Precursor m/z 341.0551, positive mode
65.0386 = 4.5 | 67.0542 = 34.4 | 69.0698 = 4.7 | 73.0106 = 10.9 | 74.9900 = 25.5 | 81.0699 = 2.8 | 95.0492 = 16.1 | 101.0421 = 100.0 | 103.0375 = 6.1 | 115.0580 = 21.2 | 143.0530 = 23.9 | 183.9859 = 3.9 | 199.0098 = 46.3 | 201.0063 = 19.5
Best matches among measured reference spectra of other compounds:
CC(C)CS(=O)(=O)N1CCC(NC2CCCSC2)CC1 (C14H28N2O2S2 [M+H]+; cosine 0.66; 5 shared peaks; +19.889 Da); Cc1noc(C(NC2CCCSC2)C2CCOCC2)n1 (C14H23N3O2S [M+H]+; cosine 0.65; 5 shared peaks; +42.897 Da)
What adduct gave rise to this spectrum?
[M+H]+
State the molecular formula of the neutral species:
C15H17ClN2OS2
Deduce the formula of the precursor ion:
C15H18ClN2OS2+
The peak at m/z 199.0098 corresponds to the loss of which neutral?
C7H10OS
SMILES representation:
CSCC1(CC(=O)N(C)c2nc3cc(Cl)ccc3s2)CC1
MS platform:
Bruker timsTOF Pro 2
Energy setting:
40 eV
Collision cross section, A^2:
175.1
